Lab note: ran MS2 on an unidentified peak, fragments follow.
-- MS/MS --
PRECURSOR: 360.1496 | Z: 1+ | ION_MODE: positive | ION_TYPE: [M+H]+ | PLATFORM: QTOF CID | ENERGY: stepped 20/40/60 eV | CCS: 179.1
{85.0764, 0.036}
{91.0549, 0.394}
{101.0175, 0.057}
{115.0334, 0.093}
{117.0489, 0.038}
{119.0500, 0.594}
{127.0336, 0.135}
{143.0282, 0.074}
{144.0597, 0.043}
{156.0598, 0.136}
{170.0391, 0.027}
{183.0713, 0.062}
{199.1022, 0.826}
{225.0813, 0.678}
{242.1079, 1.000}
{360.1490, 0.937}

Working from [M+H]+: M = 360.1496 - 1.0073 = 359.1423 Da.
Candidates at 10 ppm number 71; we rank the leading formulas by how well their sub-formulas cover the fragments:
C14H22FN5O3S -1.2 ppm, 100%
C17H21N5O2S +2.0 ppm, 100%
C12H22ClN9S +4.4 ppm, 100%
C16H23ClFN3O3 +3.1 ppm, 96%
C15H23FN3O4P +3.6 ppm, 94%
In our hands C17H21N5O2S and C12H22ClN9S covered the product ions equally; we went with C17H21N5O2S (+2.0 ppm, RDBE 10).
With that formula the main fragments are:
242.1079 C9H16N5OS+, loss of C8H6O
225.0813 C9H13N4OS+, loss of C8H9NO
199.1022 C8H15N4S+, loss of C9H7NO2
183.0713 C7H11N4S+, loss of C10H11NO2
156.0598 C6H10N3S+, loss of C11H12N2O2
127.0336 C5H7N2S+, loss of C12H15N3O2
119.0500 C8H7O+, loss of C9H15N5OS
115.0334 C4H7N2S+, loss of C13H15N3O2
91.0549 C7H7+, loss of C10H15N5O2S; benzyl/tropylium
Substructure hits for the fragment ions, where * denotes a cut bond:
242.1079 *NC(=O)N1CCN(c2nc(CC)ns2)CC1
225.0813 *C(=O)N1CCN(c2nc(CC)ns2)CC1
199.1022 *N1CCN(c2nc(CC)ns2)CC1
183.0713 *Cc1nsc(N2CCN(*)CC2)n1
Everything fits N-(2,3-dihydro-1-benzofuran-3-yl)-4-(3-ethyl-1,2,4-thiadiazol-5-yl)piperazine-1-carboxamide, C17H21N5O2S, SMILES CCc1nsc(N2CCN(C(=O)NC3COc4ccccc43)CC2)n1.
